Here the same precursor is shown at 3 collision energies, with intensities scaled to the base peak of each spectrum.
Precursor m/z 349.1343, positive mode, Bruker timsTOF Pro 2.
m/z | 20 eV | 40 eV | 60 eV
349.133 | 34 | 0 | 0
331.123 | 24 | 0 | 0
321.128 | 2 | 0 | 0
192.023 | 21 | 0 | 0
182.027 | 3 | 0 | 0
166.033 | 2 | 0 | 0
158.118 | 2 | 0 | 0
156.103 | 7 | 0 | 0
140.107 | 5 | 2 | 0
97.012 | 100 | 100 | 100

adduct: [M+H]+
fragments: 331.123 C16H19N4O2S+; 192.023 C8H6N3OS+; 97.012 C5H5S+
formula: C16H20N4O3S
smiles: C1CCN(C(=O)c2cn(Cc3cccs3)nn2)C(CCC(=O)O)C1
